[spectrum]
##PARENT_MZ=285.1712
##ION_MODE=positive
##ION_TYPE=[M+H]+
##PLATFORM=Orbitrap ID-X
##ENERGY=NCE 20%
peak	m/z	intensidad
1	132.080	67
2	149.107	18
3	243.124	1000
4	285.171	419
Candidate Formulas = C16H20N4O (+0.7 ppm), C16H28S2 (+2.4 ppm), C13H21FN4O2 (-3.3 ppm); 6 CHNOPSFCl formulas within 5 ppm
Formula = C16H20N4O
Fragments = 243.124 C13H15N4O+, 132.080 C9H10N+
Rdbe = 9
Smiles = CC(C)n1nccc1C(=O)N1CCCC1c1cccnc1
